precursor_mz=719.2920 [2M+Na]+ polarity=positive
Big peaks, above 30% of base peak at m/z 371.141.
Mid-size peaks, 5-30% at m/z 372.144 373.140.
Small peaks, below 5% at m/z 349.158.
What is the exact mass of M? 348.1508
Which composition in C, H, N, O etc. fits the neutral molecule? C18H24N2O3S
Which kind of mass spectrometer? Bruker timsTOF Pro 2
CE: 20 eV
Collision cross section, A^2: 252.8
